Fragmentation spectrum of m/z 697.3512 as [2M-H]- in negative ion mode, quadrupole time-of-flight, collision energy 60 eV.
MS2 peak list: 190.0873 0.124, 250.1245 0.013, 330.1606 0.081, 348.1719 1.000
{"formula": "C21H23N3O2", "name": "N-(5-tert-butyl-2-hydroxyphenyl)-3-[(1H-imidazol-1-yl)methyl]benzamide", "smiles": "c1(NC(=O)c2cccc(Cn3ccnc3)c2)cc(C(C)(C)C)ccc1O"}
